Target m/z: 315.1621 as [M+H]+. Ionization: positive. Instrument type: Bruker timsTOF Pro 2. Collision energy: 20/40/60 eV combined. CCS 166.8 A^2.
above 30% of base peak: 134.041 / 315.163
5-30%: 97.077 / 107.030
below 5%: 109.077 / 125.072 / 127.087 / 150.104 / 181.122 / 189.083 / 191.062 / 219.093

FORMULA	C17H19FN4O
SMILES	Cc1nn(C)cc1C1OCCC1NCc1cc(C#N)ccc1F
NAME	3-({[(2R,3S)-2-(1,3-dimethyl-1H-pyrazol-4-yl)oxolan-3-yl]amino}methyl)-4-fluorobenzonitrile
